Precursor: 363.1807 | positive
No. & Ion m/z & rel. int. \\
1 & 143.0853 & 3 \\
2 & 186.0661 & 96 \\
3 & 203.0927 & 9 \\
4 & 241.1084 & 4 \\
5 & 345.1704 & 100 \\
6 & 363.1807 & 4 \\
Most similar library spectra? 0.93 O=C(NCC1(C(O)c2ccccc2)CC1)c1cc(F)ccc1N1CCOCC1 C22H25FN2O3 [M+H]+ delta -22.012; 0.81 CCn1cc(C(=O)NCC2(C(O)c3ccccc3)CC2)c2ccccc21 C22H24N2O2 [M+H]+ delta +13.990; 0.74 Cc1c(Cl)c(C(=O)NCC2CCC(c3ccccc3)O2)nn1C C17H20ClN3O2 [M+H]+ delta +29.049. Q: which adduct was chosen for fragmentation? [M+H]+. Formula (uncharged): C21H22N4O2. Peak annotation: 345.1704 C21H21N4O+, 241.1084 C13H13N4O+, 203.0927 C10H11N4O+, 186.0661 C10H8N3O+. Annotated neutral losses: H2O (water) to 345.1704. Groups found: amide, alcohol, benzene ring, pyridine, pyrazole. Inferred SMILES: Cn1cc(C(=O)NCC2(C(O)c3ccccc3)CC2)c(-c2cccnc2)n1. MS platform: Orbitrap ID-X. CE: NCE 15.
